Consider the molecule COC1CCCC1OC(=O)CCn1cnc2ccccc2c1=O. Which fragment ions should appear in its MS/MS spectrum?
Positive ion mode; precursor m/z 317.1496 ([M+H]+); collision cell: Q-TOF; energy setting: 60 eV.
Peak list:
1) 77.039 / 56 (C6H5+)
2) 92.050 / 98
3) 102.034 / 49
4) 104.050 / 85
5) 120.045 / 60
6) 129.045 / 72 (C8H5N2+)
7) 130.030 / 179 (C8H4NO+)
8) 130.043 / 28
9) 147.056 / 1000 (C8H7N2O+)
